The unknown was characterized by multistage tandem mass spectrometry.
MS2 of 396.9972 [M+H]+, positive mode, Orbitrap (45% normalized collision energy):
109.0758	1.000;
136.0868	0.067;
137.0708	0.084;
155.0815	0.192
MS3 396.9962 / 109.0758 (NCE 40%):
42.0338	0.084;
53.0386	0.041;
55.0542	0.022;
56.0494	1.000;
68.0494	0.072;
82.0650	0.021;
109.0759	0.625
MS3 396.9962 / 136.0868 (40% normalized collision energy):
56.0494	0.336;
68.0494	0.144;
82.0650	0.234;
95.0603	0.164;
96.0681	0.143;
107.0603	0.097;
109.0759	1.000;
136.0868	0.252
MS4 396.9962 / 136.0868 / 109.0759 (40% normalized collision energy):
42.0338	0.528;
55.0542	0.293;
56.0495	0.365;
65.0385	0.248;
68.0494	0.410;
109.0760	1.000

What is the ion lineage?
C14H14BrN4O3S+, minus C8H5BrN2O3S gives C6H9N2+
C14H14BrN4O3S+, minus C7H4BrNO3S gives C7H10N3+, minus CHN gives C6H9N2+
1. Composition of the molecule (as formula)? C14H13BrN4O3S
2. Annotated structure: Cc1c(CC(=O)NS(=O)(=O)c2cc(Br)cc(C#N)c2)cnn1C
